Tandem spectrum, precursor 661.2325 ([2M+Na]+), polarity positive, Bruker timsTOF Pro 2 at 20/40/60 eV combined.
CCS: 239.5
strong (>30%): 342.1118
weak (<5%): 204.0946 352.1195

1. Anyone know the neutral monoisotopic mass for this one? 319.1220
2. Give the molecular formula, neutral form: C17H18FNO4
3. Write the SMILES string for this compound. C(NC(=O)c1cc(=O)c2ccc(F)cc2o1)C1(O)CCCC1C
4. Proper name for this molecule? 7-fluoro-N-[(1-hydroxy-2-methylcyclopentyl)methyl]-4-oxo-4H-chromene-2-carboxamide
